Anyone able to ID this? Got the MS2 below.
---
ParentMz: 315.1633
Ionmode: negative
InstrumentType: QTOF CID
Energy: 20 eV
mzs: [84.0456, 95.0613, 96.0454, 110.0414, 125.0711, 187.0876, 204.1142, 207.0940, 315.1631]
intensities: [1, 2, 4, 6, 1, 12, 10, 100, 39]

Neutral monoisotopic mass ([M-H]-): 315.1633 + 1.0073 = 316.1706 Da
Of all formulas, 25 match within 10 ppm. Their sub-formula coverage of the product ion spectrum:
C14H22F2N4O2 -1.6 ppm, 90%
C17H21FN4O +2.0 ppm, 99%
C12H21F5N4 +6.1 ppm, 91%
C10H18F2N10 +6.9 ppm, 96%
Preferred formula C17H21FN4O -- +2.0 ppm, RDBE 9, strongest fragment support.
Peak-by-peak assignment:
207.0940 C11H12FN2O-, loss of C6H8N2
204.1142 C11H14N3O-, loss of C6H6FN
187.0876 C11H11N2O-, loss of C6H9FN2
110.0414 C6H5FN-, loss of C11H15N3O
96.0454 C5H6NO-, loss of C12H14FN3
Substructures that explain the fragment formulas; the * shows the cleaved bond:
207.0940 *NC(=O)C1CCN(c2ccccc2F)C1
204.1142 *CCC(C*)C(=O)NCc1cc(CC)n[nH]1
187.0876 *NC(=O)C1CCN(c2ccccc2*)C1
110.0414 *N(*)c1ccccc1F
Matched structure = N-[(3-ethyl-1H-pyrazol-5-yl)methyl]-1-(2-fluorophenyl)pyrrolidine-3-carboxamide, C17H21FN4O, CCc1cc(CNC(=O)C2CCN(c3ccccc3F)C2)[nH]n1
